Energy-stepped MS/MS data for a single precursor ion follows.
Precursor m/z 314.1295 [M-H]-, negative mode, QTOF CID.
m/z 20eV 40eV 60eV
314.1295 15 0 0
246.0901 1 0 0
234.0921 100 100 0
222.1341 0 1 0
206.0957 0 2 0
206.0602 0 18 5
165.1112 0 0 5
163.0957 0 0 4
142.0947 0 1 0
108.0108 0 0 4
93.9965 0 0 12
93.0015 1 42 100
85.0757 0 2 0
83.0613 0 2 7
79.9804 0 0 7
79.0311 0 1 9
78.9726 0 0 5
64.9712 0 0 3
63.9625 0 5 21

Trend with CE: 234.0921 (C8H16N3O3S-) dominant early, 93.0015 (C2H5O2S-) dominant late.
Exercise: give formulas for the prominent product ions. 234.0921 C8H16N3O3S-, 206.0602 C6H12N3O3S-, 93.9965 CH4NO2S-, 93.0015 C2H5O2S-, 63.9625 O2S-. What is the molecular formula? C12H21N5O3S. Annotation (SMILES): CCS(=O)(=O)NCC(=O)N1CCN(Cc2cn[nH]c2)CC1.
